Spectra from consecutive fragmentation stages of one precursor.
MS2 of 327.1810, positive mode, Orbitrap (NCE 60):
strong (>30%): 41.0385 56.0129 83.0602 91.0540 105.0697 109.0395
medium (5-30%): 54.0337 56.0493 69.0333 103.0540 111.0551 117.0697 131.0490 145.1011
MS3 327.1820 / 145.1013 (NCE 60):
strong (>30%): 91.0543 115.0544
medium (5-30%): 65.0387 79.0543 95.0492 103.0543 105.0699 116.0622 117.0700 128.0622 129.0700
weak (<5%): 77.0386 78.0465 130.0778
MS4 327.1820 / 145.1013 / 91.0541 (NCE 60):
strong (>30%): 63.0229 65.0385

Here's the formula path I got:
C18H23N4O2+, minus C7H10N4O2 gives C11H13+, minus C4H6 gives C7H7+
adduct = [M+H]+
formula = C18H22N4O2
smiles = CC1(C)CN(C(=O)NCc2nc(C3CC3)no2)C1c1ccccc1
